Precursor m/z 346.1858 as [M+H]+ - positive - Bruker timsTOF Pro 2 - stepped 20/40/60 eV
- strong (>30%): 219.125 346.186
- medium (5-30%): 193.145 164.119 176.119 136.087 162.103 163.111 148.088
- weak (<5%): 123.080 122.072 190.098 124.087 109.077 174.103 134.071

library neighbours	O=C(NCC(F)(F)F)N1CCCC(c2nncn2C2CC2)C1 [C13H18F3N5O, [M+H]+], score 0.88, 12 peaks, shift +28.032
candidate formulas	C15H22F3N5O (+2.5 ppm), C9H25ClFN9O2 (-5.4 ppm), C12H29ClFN5OS (+5.8 ppm), C20H27NO2S (+6.6 ppm); 37 CHNOPSFCl formulas within 10 ppm
formula	C15H22F3N5O
rdbe	6
smiles	CCC(NC(=O)N1CCCC(c2nnc3n2CCC3)C1)C(F)(F)F
